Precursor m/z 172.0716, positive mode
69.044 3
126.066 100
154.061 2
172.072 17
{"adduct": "[M+H]+", "candidate_formulas": "C6H9N3O3 (-0.4 ppm), C4H11F2N3S (+0.9 ppm)", "formula": "C6H9N3O3", "fragments": "126.066 C5H8N3O+", "smiles": "Cc1nn(CC(=O)O)c(=O)n1C", "instrument": "Orbitrap ID-X", "collision_energy": "NCE 15%"}
